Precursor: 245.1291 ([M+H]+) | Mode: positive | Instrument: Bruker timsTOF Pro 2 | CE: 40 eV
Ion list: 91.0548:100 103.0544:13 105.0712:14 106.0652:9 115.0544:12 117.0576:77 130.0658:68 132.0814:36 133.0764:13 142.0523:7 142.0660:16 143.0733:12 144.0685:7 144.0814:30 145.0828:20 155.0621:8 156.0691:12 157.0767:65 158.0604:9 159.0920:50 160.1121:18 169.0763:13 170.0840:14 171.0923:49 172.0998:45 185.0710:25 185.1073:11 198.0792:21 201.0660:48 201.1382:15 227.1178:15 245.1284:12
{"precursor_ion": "C14H17N2O2+", "formula": "C14H16N2O2", "rdbe": "8", "groups": "carboxylic acid, benzene ring, pyrazole", "smiles": "CCCc1c(C(=O)O)cnn1-c1ccccc1C", "name": "1-(2-methylphenyl)-5-propyl-1H-pyrazole-4-carboxylic acid"}
